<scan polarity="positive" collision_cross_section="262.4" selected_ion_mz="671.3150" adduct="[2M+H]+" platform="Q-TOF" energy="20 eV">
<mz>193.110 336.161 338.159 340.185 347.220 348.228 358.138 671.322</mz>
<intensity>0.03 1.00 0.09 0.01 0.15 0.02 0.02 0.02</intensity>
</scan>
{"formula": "C14H21N7OS", "fragments": "336.161 C14H22N7OS+; 193.110 C9H13N4O+", "smiles": "CCCc1nnc(NC(=O)NCc2nnc3n2CCCCC3)s1"}
